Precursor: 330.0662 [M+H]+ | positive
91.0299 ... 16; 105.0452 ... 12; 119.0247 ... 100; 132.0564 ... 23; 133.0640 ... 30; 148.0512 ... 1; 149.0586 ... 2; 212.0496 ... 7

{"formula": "C14H11N5O3S", "precursor_ion": "C14H12N5O3S+", "rdbe": "12", "groups": "aniline nitrogen, nitrile, sulfonamide, benzene ring", "smiles": "CS(=O)(=O)Nc1cccc(-c2noc(-c3cc(C#N)c[nH]3)n2)c1", "instrument": "Bruker timsTOF Pro 2", "collision_energy": "40 eV", "ccs": "183.7"}
